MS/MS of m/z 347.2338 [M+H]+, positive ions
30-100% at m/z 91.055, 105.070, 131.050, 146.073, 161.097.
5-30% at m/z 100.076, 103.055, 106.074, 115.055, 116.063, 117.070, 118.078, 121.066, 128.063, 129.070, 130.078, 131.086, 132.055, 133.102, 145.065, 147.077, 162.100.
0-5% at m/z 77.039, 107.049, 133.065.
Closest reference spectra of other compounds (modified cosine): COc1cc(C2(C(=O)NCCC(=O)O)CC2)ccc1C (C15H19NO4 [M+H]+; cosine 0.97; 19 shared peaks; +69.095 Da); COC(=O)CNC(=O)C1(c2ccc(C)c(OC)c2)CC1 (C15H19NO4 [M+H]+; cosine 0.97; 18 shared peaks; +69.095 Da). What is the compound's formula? C20H30N2O3. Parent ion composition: C20H31N2O3+. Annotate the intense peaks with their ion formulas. 161.097 C11H13O+, 146.073 C10H10O+, 131.086 C10H11+, 131.050 C9H7O+, 129.070 C10H9+, 121.066 C8H9O+, 105.070 C8H9+, 91.055 C7H7+. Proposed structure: COc1cc(C2(C(=O)NCC(C)CN3CCOCC3)CC2)ccc1C. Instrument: Bruker timsTOF Pro 2. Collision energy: 60 eV. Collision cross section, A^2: 188.1.
